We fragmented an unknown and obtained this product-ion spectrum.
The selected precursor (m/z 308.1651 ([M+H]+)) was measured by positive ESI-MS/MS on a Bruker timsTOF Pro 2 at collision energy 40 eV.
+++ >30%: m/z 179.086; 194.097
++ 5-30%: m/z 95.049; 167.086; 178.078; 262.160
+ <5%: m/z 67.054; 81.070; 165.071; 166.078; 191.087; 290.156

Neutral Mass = 307.1572
Formula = C20H21NO2
Rdbe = 11
Groups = amide, alcohol, benzene ring
Smiles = O=C(N1Cc2ccccc2-c2ccccc2C1)C1(O)CCCC1
Name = 1-{9-azatricyclo[9.4.0.0,2,7]pentadeca-1(15),2,4,6,11,13-hexaene-9-carbonyl}cyclopentan-1-ol
